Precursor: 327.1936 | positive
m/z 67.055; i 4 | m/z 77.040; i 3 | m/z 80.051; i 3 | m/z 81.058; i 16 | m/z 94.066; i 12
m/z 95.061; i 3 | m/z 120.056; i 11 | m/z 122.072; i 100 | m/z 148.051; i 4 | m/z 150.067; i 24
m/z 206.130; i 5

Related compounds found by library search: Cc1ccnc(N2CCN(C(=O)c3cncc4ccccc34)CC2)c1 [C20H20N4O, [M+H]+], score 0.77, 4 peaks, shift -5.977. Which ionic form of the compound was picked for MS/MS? [M+H]+. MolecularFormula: C17H22N6O. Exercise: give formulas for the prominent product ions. 206.130 C11H16N3O+; 150.067 C7H8N3O+; 122.072 C6H8N3+; 120.056 C6H6N3+; 81.058 C5H7N+. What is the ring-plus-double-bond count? 10. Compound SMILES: CC(C)Cn1nnc2c1CC(c1nc(-c3ccn(C)c3)no1)CC2. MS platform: Bruker timsTOF Pro 2. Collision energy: 40 eV. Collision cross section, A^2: 181.2.
